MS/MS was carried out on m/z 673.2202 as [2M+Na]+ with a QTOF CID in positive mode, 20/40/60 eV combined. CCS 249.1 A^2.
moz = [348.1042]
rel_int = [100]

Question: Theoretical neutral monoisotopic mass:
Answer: 325.1150
Question: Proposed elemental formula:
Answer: C14H14F3N5O
